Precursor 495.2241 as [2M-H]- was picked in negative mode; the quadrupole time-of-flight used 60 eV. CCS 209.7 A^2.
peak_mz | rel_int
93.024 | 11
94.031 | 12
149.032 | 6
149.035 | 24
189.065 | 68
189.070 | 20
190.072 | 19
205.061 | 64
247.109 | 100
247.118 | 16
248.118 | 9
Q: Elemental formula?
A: C13H16N2O3
Q: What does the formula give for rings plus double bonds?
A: 7
Q: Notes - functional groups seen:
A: amide, pyridine, pyrrolidine
Q: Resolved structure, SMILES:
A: C(=C)COC1CCN(C(=O)c2cncc(O)c2)C1
